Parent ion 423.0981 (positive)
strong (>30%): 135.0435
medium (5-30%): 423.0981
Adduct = [M+H]+
Formula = C20H17F3N2O3S
Fragments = 135.0435 C8H7O2+
Rdbe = 12
Groups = alcohol; thioether; benzene ring; imidazole; trifluoromethyl
Smiles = OCc1cnc(SCc2cccc(C(F)(F)F)c2)n1Cc1ccc2c(c1)OCO2
Instrument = Orbitrap ID-X
Collision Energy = 20% (normalized)
